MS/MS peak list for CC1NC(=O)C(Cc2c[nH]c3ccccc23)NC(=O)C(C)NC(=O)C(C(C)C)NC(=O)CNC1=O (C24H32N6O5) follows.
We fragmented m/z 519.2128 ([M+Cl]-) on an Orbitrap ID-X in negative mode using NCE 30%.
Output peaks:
abundant (over 30%): 354.177 [C15H24N5O5-], 483.236 [C24H31N6O5-]
less abundant (5 to 30%): 243.145, 366.177 [C16H24N5O5-], 519.211
